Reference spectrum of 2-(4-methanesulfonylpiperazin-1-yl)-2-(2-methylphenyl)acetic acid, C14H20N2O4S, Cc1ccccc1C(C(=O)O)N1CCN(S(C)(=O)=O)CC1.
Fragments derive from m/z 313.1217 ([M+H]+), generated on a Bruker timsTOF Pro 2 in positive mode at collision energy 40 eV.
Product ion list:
77.039 <23>;
85.077 <9>;
86.084 <10>;
87.092 <13>;
91.055 <26>;
93.071 <100>;
103.055 <69>;
107.050 <7>;
121.065 <82>;
131.050 <11>;
149.060 <53>;
165.070 <30>
Ion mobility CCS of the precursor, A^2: 170.6
